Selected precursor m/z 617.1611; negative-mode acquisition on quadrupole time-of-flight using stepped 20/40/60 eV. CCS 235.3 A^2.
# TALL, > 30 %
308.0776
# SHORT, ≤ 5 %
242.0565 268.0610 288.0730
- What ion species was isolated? [2M-H]-
- Neutral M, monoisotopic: 309.0837
- Candidate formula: C13H10F3N5O
